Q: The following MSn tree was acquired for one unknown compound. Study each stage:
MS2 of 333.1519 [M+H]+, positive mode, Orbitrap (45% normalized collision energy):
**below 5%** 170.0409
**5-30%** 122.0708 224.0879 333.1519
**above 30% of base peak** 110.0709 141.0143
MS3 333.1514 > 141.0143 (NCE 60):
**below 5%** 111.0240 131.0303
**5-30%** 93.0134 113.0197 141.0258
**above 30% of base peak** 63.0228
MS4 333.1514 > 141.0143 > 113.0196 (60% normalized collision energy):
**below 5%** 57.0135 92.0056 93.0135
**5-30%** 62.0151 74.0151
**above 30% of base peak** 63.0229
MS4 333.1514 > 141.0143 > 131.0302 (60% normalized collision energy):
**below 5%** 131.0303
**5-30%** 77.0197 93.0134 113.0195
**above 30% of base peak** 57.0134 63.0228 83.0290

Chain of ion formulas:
C17H19F2N4O+ -(C10H16N4)-> C7H3F2O+ -(CO)-> C6H3F2+
{"formula": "C17H18F2N4O", "smiles": "Cc1cc(NC2CCN(C(=O)c3c(F)cccc3F)CC2)ncn1"}
